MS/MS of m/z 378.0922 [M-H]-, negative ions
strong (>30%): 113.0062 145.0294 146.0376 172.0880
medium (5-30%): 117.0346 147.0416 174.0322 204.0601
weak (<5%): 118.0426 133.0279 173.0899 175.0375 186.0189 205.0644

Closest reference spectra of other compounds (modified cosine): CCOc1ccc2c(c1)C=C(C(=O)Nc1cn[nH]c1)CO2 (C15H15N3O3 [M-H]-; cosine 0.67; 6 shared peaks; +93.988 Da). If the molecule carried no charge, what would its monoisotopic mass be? 379.0991. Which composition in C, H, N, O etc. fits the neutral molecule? C20H17N3O3S. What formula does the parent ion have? C20H16N3O3S-. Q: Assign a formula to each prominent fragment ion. 204.0601 C10H10N3S-, 172.0880 C10H10N3-, 145.0294 C9H5O2-, 117.0346 C8H5O-. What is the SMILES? Cc1nnc(SCc2cc(=O)oc3cc(O)ccc23)n1Cc1ccccc1. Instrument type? Bruker timsTOF Pro 2. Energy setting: 60 eV. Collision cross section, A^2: 185.5.
